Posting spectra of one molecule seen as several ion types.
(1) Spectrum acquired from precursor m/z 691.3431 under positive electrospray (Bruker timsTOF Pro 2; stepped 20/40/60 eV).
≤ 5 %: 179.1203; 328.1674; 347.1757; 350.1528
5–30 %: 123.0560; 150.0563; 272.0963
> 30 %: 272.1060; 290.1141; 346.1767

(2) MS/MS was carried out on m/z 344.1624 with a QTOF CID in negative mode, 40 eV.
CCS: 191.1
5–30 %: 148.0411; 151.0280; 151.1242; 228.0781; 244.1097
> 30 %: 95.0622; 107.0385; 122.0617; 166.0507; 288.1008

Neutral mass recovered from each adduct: 345.1679 from 691.3431 as [2M+H]+; 345.1697 from 344.1624 as [M-H]-.
Determine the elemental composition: C18H23N3O4. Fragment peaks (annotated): from the [M-H]- precursor, 288.1008 C14H14N3O4-; 166.0507 C8H8NO3-; 122.0617 C7H8NO-; 107.0385 C6H5NO-; 95.0622 C5H7N2-. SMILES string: CCc1c(C(=O)Nc2ccc(C(=O)O)c(OC)c2)cnn1C(C)(C)C. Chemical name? 4-(1-tert-butyl-5-ethyl-1H-pyrazole-4-amido)-2-methoxybenzoic acid.
